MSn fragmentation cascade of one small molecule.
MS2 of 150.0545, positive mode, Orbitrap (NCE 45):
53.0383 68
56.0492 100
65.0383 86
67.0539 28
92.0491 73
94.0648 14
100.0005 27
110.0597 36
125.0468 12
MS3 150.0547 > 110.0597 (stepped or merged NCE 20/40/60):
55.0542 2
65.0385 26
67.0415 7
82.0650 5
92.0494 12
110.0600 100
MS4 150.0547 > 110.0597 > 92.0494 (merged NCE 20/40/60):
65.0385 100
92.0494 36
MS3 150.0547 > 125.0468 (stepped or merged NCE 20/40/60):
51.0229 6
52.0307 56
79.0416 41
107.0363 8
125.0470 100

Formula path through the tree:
C8H8NO2+ -(C2O)-> C6H8NO+ -(H2O)-> C6H6N+
C8H8NO2+ -(C2H)-> C6H7NO2+
1. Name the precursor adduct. [M+H-H2O]+
2. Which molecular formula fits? C8H9NO3
3. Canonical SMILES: Cc1ccc(C(=O)O)c(=O)n1C
